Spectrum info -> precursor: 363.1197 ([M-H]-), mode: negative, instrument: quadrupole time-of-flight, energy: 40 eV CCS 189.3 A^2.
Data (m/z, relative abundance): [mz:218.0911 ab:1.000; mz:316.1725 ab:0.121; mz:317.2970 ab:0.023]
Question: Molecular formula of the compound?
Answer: C16H15F3N6O
Question: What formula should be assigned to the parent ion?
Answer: C16H14F3N6O-
Question: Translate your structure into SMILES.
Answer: O=C(c1cnn2cccnc12)N1CCCC(c2cc(C(F)(F)F)[nH]n2)C1
